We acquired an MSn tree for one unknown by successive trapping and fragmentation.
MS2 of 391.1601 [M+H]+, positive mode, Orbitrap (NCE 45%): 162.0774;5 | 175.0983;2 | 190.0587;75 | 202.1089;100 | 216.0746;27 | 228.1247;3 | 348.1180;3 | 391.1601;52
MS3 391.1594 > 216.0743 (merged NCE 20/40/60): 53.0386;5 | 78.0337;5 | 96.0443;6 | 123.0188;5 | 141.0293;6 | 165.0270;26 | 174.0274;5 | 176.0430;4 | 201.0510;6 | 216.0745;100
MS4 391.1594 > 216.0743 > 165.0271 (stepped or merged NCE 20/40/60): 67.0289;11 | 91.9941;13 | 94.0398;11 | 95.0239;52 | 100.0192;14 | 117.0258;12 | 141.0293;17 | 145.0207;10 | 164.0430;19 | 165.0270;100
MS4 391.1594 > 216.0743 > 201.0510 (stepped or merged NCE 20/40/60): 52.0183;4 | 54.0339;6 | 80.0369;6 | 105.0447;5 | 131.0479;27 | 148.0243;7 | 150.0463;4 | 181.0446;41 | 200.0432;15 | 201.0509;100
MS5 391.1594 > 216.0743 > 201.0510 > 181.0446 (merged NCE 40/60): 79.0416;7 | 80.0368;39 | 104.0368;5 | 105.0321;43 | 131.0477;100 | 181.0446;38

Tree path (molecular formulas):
C17H18F3N8+ -(C8H9N5)-> C9H9F3N3+ -(CH6FN)-> C8H3F2N2+
C17H18F3N8+ -(C8H9N5)-> C9H9F3N3+ -(CH3)-> C8H6F3N3+ -(FH)-> C8H5F2N3+
formula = C17H17F3N8
smiles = FC(F)(F)c1ccnc(N2CCN(c3ncnc4c3ncn4C3CC3)CC2)n1
